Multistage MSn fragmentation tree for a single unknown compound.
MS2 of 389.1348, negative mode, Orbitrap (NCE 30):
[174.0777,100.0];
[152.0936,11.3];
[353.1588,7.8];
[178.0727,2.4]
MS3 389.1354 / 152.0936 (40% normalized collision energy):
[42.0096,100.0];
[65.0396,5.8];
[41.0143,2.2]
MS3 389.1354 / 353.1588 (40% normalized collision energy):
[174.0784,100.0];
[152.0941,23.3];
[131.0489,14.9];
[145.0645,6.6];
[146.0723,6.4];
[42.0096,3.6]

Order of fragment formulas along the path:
C15H18ClN10O-, minus C9H8ClN5O gives C6H10N5-
C15H18ClN10O-, minus ClH gives C15H17N10O-
Adduct: [M+Cl]-
Formula: C15H18N10O
Smiles: Cc1nnnn1-c1cccc(NC(=O)NC2CCc3nnnn3CC2)c1
